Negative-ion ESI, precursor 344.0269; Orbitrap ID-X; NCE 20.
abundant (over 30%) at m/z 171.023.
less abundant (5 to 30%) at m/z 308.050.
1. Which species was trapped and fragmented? [M+Cl]-
2. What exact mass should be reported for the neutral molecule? 309.0583
3. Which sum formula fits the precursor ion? C13H12ClFN3O3S-
4. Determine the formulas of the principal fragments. 308.050 C13H11FN3O3S-
5. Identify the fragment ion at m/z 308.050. C13H11FN3O3S-
6. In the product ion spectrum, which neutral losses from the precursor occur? ClH (hydrogen chloride) to 308.050
7. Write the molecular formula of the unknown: C13H12FN3O3S
8. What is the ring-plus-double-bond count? 9
9. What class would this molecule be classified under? Benzenesulfonamides
10. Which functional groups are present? sulfonamide, urea, benzene ring, aryl fluoride
11. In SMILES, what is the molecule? NS(=O)(=O)c1ccc(NC(=O)Nc2ccc(F)cc2)cc1
